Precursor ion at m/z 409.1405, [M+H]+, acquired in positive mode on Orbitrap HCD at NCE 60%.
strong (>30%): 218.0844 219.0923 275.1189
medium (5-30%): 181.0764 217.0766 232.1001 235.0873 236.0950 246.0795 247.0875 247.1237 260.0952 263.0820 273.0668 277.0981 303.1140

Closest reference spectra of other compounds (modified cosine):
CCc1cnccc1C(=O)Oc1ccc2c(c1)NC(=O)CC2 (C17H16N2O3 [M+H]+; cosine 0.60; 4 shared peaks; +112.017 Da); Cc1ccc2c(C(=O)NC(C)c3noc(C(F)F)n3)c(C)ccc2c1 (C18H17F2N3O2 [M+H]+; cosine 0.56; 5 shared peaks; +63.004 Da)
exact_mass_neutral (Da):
408.1321
Formula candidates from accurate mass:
C13H27Cl2FN4O5 (-2.5 ppm), C22H20N2O6 (+2.7 ppm), C12H18F2N8O6 (+3.6 ppm), C11H19F2N10O3P (-3.7 ppm); 97 CHNOPSFCl formulas within 5 ppm
Formula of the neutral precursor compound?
C22H20N2O6
Determine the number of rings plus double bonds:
14
Which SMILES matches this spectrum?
CCC1(O)C(=O)OCc2c1cc1n(c2=O)C(OCCO)c2cc3ccccc3nc2-1
